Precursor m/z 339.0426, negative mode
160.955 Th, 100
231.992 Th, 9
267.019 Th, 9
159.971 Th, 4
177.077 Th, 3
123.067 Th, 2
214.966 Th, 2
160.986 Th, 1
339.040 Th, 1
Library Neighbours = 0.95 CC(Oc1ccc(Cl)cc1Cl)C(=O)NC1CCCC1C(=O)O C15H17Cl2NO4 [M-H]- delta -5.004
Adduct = [M-H]-
Formula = C14H14Cl2N4O2
Smiles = CC(Oc1cc(Cl)ccc1Cl)C(=O)NN=Cc1ccnn1C
Instrument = Orbitrap ID-X
Collision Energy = NCE 20
